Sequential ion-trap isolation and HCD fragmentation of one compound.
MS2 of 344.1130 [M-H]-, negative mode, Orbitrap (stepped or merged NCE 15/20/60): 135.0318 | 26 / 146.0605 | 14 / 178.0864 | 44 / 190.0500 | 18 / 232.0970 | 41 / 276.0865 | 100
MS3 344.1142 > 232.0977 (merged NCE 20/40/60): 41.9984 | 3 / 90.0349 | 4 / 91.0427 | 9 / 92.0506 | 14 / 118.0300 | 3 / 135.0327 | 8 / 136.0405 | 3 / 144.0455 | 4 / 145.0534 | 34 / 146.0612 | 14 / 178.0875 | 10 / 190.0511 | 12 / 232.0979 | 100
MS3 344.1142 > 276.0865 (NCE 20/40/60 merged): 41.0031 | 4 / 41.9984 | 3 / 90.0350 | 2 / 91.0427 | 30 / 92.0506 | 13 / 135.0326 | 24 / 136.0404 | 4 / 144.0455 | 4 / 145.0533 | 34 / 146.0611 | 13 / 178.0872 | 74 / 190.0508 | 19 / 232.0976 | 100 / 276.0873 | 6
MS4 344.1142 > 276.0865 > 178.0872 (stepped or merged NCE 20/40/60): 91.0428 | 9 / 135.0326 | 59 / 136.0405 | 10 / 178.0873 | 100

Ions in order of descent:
C18H18NO6- -(C5H4O3)-> C13H14NO3-
C18H18NO6- -(C4H4O)-> C14H14NO5- -(C4H2O3)-> C10H12NO2-
1. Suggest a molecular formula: C18H19NO6
2. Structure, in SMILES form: CCCOC(=O)c1ccc(NC(=O)C2C3C=CC(O3)C2C(=O)O)cc1
